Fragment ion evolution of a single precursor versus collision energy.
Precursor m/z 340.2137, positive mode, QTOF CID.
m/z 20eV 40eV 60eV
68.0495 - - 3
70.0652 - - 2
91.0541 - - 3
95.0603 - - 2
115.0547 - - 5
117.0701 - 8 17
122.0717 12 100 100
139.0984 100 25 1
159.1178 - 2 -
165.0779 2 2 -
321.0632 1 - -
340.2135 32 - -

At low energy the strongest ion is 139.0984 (C6H11N4+), but at high energy 122.0717 (C6H8N3+) outgrows it.
Question: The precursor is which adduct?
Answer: [M+H]+
Question: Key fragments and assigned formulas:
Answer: 139.0984 C6H11N4+, 122.0717 C6H8N3+, 117.0701 C9H9+
Question: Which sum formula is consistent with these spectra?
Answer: C19H25N5O
Question: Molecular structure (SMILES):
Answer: CC1(CNC(=O)NC2CCCn3ncnc32)CCCc2ccccc21
Question: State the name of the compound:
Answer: 1-[(1-methyl-1,2,3,4-tetrahydronaphthalen-1-yl)methyl]-3-{5H,6H,7H,8H-[1,2,4]triazolo[1,5-a]pyridin-8-yl}urea
